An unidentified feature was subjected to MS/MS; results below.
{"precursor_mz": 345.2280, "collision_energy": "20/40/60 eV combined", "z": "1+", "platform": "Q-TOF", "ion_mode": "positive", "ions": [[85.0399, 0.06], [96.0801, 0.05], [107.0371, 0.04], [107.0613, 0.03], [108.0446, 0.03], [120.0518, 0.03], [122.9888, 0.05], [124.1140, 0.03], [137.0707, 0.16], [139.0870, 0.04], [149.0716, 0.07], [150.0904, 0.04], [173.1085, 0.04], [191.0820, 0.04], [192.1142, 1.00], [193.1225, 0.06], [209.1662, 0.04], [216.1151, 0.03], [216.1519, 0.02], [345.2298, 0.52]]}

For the [M+H]+ case the neutral comes to 345.2280 - 1.0073 = 344.2207 Da.
Accurate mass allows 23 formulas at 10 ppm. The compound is C19H28N4O2 (-1.5 ppm, 8 rings plus double bonds).
Major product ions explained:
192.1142 C10H14N3O+, loss of C9H15NO
149.0716 C8H9N2O+, loss of C11H20N2O
137.0707 C7H9N2O+, loss of C12H20N2O
96.0801 C6H10N+, loss of C13H19N3O2
85.0399 C3H5N2O+, loss of C16H24N2O
The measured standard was N-[2-(cyclohex-1-en-1-yl)ethyl]-2-{4-methoxy-5H,6H,7H,8H-pyrido[4,3-d]pyrimidin-6-yl}propanamide (C19H28N4O2), SMILES COc1ncnc2c1CN(C(C)C(=O)NCCC1=CCCCC1)CC2.
